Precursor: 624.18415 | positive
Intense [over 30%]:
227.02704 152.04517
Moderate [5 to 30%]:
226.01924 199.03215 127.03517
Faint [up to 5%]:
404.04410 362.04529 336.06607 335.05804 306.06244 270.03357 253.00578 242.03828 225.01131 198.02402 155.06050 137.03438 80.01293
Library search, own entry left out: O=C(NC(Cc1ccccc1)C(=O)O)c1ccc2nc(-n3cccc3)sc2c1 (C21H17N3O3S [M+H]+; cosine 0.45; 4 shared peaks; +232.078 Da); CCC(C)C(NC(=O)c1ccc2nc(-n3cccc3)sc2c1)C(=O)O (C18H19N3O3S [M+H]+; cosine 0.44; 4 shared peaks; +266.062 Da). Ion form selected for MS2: [M+H]+. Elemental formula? C29H27F2N7O5S. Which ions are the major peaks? 127.03517 C7H5F2+. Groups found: methoxy, tertiary amine, urea, benzene ring, thiophene, pyrimidine, aryl fluoride. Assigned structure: CONC(=O)Nc1ccc(-c2sc3c(c2CN(C)C)c(=O)n(-c2ccc(OC)nn2)c(=O)n3Cc2c(F)cccc2F)cc1. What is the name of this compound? Relugolix. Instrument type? Orbitrap ID-X. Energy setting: NCE 60%.
